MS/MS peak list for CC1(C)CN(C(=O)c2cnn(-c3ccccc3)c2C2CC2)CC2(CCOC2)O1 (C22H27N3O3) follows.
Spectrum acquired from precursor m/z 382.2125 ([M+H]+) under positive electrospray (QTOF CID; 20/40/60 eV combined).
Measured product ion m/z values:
- >30%: 211.087 [C13H11N2O+] 382.214 [C22H28N3O3+] 183.092 [C12H11N2+]
- 5-30%: 182.084 [C12H10N2+] 144.081 [C10H10N+] 156.081 168.069 [C11H8N2+] 166.066 [C12H8N+]
CCS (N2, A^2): 194.4
